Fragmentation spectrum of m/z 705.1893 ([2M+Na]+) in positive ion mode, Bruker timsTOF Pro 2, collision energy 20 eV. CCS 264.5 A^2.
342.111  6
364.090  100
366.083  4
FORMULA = C18H16FN3OS
PRECURSOR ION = C36H32F2N6NaO2S2+
